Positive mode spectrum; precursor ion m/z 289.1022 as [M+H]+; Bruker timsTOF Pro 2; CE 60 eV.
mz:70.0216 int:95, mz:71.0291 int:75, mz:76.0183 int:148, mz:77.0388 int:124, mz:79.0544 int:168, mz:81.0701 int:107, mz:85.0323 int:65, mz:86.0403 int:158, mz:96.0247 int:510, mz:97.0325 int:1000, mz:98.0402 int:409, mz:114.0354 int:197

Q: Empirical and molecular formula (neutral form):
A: C12H17FN2O3S
Q: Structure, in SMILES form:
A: CN(CC1(O)CCCC1)S(=O)(=O)c1cncc(F)c1
